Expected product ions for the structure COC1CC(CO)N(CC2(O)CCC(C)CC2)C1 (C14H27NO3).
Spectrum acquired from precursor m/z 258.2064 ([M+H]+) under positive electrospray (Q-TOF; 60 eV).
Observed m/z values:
>30%: 79.0550	81.0710	67.0551	91.0545	77.0393
5-30%: 109.1015	82.0660	86.0609	80.0504	94.0655	107.0868	120.0809
